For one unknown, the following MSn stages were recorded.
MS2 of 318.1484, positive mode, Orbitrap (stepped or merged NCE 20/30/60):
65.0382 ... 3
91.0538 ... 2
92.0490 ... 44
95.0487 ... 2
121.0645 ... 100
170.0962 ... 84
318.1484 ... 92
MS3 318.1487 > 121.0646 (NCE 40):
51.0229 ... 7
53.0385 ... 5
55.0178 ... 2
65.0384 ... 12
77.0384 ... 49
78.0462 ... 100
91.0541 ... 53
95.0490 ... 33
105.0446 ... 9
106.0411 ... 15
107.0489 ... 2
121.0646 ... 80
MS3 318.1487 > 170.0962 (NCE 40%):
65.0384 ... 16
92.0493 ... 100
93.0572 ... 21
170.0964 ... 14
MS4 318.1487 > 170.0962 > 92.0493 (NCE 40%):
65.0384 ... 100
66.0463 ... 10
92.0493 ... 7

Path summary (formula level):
C21H20NO2+ -(C13H11NO)-> C8H9O+
C21H20NO2+ -(C9H8O2)-> C12H12N+ -(C6H6)-> C6H6N+
Which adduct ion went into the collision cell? [M+H]+
Give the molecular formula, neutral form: C21H19NO2
Write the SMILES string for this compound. COc1ccc(CC(=O)N(c2ccccc2)c2ccccc2)cc1
Which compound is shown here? 2-(4-methoxyphenyl)-N,N-diphenylacetamide
